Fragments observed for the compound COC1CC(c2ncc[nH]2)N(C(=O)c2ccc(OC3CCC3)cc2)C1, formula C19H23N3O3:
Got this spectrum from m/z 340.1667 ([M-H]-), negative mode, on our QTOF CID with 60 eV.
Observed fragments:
{"mass": [89.025,91.031,92.026,93.037,93.046,105.046,106.054,107.061,117.022,117.046,118.030,119.050,132.056,133.065,144.045,146.024,173.049,252.076], "intensity": [3,3,24,2,3,100,11,8,15,26,39,6,14,11,8,2,3,4]}
Collision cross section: 191.1
